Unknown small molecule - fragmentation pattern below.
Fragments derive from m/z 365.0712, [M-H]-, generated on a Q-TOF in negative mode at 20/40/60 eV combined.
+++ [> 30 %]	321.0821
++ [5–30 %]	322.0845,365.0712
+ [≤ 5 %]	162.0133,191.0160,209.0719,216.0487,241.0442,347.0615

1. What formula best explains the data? C18H14N4O3S
2. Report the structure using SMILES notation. O=C(O)C1Cc2ccccc2CN1C(=O)c1csc(-c2ncccn2)n1
